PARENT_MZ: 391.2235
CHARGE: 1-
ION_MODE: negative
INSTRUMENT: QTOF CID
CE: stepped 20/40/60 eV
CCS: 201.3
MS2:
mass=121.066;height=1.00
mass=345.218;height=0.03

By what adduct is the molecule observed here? [M+HCOO]-. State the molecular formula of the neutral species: C20H30N2O3. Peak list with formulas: 121.066 C8H9O-. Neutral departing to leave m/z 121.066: C13H22N2O4. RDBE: 7. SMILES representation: Cc1cccc(C)c1OCCNC(=O)C1CCCN(C(=O)C(C)C)C1.
